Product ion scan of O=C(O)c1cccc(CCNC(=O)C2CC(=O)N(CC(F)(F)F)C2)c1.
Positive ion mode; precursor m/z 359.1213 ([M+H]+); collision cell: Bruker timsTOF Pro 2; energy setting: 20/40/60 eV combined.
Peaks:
91.0375:11 131.0483:65 131.0876:100 148.0818:15 159.0695:67 313.0537:10
